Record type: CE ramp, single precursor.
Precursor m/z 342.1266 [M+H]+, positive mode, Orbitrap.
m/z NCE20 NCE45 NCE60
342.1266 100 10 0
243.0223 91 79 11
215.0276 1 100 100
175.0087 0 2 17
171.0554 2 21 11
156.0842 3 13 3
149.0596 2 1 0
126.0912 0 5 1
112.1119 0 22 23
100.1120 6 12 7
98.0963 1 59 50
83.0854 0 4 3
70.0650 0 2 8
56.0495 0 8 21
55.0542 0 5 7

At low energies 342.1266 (C18H20N3O2S+) dominates the spectrum; 215.0276 (C11H7N2OS+) does so at high energies.
1. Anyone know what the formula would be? C18H19N3O2S
2. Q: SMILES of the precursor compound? C(=O)(CSc1ncnc2c1oc1ccccc12)N1CCC(C)CC1
